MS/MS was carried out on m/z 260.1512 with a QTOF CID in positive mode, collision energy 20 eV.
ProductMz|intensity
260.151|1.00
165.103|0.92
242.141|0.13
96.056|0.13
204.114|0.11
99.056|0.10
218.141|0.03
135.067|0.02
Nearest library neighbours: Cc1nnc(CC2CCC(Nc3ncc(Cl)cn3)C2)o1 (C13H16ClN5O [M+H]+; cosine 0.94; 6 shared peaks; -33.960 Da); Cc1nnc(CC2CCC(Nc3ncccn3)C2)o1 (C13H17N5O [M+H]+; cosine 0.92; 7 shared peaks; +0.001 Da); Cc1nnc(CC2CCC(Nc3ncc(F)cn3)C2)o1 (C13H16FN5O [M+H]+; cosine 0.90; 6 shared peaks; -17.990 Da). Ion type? [M+H]+. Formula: C13H17N5O. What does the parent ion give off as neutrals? H2O (water) to 242.141. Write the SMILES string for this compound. Cc1nnc(CC2CCC(Nc3cnccn3)C2)o1.
